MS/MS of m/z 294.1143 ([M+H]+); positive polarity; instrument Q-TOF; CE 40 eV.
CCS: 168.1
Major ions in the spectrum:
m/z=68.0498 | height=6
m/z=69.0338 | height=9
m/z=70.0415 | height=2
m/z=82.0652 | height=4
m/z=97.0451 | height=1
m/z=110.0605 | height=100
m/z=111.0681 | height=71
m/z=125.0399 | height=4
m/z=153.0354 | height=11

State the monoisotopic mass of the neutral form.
293.1063
Neutral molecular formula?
C15H16FNO4
Key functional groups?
ester; methoxy; benzene ring; aryl fluoride
Structure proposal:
COC(=O)c1cc(F)c(C)c(OCc2nc(C)c(C)o2)c1
